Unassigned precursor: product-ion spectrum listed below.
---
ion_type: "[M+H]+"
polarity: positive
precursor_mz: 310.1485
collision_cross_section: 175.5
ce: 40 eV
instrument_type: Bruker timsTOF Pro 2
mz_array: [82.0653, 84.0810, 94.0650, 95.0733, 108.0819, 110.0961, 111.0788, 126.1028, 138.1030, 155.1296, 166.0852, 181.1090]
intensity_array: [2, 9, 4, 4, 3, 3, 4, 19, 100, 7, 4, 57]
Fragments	181.1090 C8H13N4O+, 138.1030 C7H12N3+, 126.1028 C6H12N3+
Formula	C14H17F2N5O
Rdbe	8
Smiles	CC(C)c1nnc(CNC(=O)Nc2cc(F)cc(F)c2)n1C
Name	1-(3,5-difluorophenyl)-3-{[4-methyl-5-(propan-2-yl)-4H-1,2,4-triazol-3-yl]methyl}urea
